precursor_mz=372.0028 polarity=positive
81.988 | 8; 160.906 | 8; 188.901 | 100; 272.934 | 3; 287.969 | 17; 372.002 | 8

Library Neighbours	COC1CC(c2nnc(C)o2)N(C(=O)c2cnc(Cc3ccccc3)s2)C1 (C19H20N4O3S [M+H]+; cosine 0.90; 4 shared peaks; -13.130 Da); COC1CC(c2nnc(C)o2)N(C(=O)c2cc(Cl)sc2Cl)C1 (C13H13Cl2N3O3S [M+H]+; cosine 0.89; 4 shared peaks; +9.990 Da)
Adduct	[M+H]+
Neutral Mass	370.9939
Formula	C13H14BrN3O3S
Rdbe	8
Smiles	o1c(C)nnc1C1CC(OC)CN1C(=O)c1csc(Br)c1
Name	2-[(2R,4S)-1-(5-bromothiophene-3-carbonyl)-4-methoxypyrrolidin-2-yl]-5-methyl-1,3,4-oxadiazole
Instrument	Bruker timsTOF Pro 2
Collision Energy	stepped 20/40/60 eV
